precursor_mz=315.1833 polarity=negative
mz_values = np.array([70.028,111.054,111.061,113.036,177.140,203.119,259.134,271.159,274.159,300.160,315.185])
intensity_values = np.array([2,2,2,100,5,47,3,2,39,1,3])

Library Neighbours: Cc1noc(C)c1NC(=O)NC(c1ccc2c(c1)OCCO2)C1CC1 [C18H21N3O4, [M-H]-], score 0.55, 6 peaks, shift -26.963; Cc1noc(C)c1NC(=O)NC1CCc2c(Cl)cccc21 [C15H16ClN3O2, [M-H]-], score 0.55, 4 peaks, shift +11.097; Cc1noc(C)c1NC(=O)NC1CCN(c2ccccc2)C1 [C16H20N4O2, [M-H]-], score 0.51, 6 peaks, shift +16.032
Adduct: [M-H]-
Formula: C17H24N4O2
Precursor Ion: C17H23N4O2-
Smiles: Cc1noc(C)c1NC(=O)NCC(Nc1ccccc1)C(C)C
Instrument: Bruker timsTOF Pro 2
Collision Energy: 20 eV
Ccs: 180.8
